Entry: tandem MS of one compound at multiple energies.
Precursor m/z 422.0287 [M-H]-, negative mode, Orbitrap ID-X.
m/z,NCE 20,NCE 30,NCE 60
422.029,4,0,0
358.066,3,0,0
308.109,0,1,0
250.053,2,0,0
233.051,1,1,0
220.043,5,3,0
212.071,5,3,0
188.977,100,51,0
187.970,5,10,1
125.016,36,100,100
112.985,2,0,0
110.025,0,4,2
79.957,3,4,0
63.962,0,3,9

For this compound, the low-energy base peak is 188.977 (C7H6ClO2S-) and the high-energy base peak is 125.016 (C7H6Cl-).
- Which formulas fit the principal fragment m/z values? 188.977 C7H6ClO2S-; 125.016 C7H6Cl-
- Determine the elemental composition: C19H18ClNO4S2
- Inferred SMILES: O=C(NCCc1cccs1)c1ccc(CS(=O)(=O)Cc2ccccc2Cl)o1
